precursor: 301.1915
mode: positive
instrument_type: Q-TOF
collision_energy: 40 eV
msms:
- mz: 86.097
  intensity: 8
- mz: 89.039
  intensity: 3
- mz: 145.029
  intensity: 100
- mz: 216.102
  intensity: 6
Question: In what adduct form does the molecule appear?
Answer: [M+H]+
Question: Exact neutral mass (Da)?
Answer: 300.1838
Question: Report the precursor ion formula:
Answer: C18H25N2O2+
Question: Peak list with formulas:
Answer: 216.102 C13H14NO2+, 145.029 C9H5O2+, 86.097 C5H12N+
Question: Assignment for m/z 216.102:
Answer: C13H14NO2+
Question: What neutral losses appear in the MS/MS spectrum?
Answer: C5H11N (piperidine) to 216.102
Question: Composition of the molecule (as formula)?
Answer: C18H24N2O2
Question: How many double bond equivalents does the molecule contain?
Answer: 8
Question: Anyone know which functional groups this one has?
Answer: amide; tertiary amine; benzene ring; piperidine; furan
Question: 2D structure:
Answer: c12ccccc1cc(C(=O)NCC(C)(C)N1CCCCC1)o2
